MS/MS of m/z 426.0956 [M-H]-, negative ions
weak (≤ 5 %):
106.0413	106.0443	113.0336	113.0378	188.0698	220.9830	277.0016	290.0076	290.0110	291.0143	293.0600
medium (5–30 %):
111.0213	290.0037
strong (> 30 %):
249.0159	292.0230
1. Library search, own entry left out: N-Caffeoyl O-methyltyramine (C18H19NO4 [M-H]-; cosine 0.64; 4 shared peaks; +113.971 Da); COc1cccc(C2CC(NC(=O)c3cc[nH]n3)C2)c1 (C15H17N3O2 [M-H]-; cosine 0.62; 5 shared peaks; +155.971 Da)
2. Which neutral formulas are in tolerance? C21H21N3O3S2 (+1.0 ppm), C9H19ClF4N9O2P (+1.1 ppm), C12H21F4N3O7S (-1.8 ppm), C14H22ClN3O10 (+8.2 ppm); 234 CHNOPSFCl formulas within 10 ppm
3. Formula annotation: C21H21N3O3S2
4. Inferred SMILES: COc1ccc(CCC2(C)NC(=O)N(Cc3csc(-c4ccsc4)n3)C2=O)cc1
5. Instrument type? Bruker timsTOF Pro 2
6. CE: 40 eV
7. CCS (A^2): 210.8
